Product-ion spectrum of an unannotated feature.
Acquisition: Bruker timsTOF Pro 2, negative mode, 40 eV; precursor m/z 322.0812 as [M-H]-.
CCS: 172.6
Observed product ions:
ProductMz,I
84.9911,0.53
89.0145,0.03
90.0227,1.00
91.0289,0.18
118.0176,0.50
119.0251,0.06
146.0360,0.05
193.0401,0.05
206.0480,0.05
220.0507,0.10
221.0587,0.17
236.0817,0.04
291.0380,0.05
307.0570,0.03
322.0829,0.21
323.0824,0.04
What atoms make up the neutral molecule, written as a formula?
C15H12F3N3O2
Assigned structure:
N(C)(Cc1cccc(OC(F)(F)F)c1)C(=O)c1cc(C#N)c[nH]1
